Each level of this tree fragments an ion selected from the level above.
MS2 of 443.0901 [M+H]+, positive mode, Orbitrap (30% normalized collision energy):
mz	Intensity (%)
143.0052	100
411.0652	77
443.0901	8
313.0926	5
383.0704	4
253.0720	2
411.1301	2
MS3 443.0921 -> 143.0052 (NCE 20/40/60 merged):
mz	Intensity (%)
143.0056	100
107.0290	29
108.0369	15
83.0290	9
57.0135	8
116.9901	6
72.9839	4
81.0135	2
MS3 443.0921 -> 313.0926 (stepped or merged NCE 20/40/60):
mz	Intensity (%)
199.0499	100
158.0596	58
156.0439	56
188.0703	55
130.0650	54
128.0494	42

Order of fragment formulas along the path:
C21H17ClFN4O4+ -(C14H12N4O4)-> C7H5ClF+
C21H17ClFN4O4+ -(C6H4ClF)-> C15H13N4O4+
FORMULA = C21H16ClFN4O4
SMILES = COC(=O)c1cccc(-n2ccn3c(=O)n(Cc4c(F)cccc4Cl)nc3c2=O)c1C
